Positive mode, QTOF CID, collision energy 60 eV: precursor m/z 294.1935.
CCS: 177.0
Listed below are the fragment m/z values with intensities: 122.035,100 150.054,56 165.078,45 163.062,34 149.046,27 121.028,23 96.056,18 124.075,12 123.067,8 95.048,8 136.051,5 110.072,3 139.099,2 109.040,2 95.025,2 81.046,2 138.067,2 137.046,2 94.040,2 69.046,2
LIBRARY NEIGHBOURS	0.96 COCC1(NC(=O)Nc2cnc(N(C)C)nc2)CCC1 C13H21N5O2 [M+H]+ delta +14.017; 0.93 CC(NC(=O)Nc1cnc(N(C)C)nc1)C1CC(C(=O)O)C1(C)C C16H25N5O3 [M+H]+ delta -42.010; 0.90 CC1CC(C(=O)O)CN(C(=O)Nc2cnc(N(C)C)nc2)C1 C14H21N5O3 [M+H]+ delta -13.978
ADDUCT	[M+H]+
NEUTRAL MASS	293.1852
FORMULA	C14H23N5O2
PRECURSOR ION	C14H24N5O2+
SMILES	COCC1(CNC(=O)Nc2cnc(N(C)C)nc2)CCC1
